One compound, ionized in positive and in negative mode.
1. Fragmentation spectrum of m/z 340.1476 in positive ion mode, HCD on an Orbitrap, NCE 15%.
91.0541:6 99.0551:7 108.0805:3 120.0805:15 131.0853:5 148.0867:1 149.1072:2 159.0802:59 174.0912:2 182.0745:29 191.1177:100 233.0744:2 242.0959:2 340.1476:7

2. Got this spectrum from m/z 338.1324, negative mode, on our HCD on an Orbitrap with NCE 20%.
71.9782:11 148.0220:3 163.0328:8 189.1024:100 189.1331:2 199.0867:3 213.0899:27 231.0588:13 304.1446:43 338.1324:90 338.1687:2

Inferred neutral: 339.1403 from 340.1476 as [M+H]+, 339.1397 from 338.1324 as [M-H]-
Best-fit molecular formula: C19H21N3OS
List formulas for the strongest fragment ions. from the [M+H]+ precursor, 191.1177 C11H15N2O+, 182.0745 C8H12N3S+, 159.0802 C11H11O+, 99.0551 C4H7N2O+, 91.0541 C7H7+
Write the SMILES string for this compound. Cc1ccc(C2CC2C(=O)NNC(=S)NCc2ccccc2)cc1
Identify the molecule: N-benzyl-2-{[2-(4-methylphenyl)cyclopropyl]carbonyl}hydrazinecarbothioamide
